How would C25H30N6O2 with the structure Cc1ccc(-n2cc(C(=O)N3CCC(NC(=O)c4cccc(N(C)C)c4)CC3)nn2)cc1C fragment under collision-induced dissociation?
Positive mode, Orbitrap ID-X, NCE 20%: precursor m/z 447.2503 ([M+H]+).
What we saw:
230.1652	999	C14H20N3+
447.2500	606	C25H31N6O2+
148.0755	488	C9H10NO+
174.0913	443	C11H12NO+
82.0649	383	C5H8N+
255.1492	284
172.0757	158	C11H10NO+
248.1759	145	C14H22N3O+
282.1717	91	C16H20N5+
84.0806	54	C5H10N+
391.2494	42
165.1021	24	C9H13N2O+
